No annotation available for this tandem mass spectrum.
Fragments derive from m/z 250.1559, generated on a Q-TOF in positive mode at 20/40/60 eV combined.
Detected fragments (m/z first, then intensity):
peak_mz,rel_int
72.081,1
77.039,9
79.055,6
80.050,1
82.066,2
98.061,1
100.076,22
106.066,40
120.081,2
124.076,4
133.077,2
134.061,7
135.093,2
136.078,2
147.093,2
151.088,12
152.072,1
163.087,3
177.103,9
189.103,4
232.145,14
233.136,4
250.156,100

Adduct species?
[M+H]+
Monoisotopic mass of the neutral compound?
249.1477
State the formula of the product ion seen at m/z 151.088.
C8H11N2O+
So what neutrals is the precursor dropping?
H2O (water) to 232.145
Which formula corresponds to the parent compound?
C13H19N3O2
Which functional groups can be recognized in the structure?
amide, secondary amine, pyridine, morpholine
Inferred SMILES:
CCc1ccnc(C(=O)NCC2CNCCO2)c1
